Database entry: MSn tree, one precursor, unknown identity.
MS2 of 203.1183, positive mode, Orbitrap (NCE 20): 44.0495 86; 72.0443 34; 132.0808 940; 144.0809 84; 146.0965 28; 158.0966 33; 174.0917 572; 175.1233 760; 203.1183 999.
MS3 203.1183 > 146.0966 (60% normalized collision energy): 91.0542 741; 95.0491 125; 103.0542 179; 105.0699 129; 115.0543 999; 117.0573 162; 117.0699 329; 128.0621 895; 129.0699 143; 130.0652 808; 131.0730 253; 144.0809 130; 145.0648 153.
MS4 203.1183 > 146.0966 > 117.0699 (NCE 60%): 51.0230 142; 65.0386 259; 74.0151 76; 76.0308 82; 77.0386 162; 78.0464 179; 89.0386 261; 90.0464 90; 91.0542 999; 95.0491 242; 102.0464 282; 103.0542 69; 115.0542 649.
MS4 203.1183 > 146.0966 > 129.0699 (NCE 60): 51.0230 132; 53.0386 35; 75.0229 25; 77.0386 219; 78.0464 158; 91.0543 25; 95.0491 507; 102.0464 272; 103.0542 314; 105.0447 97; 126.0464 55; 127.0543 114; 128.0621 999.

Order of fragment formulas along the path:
C12H15N2O+ -(C2H3NO)-> C10H12N+ -(CH3N)-> C9H9+
C12H15N2O+ -(C2H3NO)-> C10H12N+ -(H3N)-> C10H9+
Adduct: [M+H]+
Formula: C12H14N2O
Smiles: O=C1CNCC2c3ccccc3CCN12
Name: L-Praziquanamine
